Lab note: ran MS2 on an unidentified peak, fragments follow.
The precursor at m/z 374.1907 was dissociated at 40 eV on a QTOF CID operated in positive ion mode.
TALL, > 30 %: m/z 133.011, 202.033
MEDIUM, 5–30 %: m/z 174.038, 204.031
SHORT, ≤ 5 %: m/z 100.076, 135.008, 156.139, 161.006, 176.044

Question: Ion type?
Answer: [M+H]+
Question: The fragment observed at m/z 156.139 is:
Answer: C9H18NO+
Question: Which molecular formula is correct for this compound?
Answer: C20H27N3O2S
Question: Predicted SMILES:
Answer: Cc1nc(-c2ccccc2)c(C(=O)NCC2CN(CC(C)C)CCO2)s1
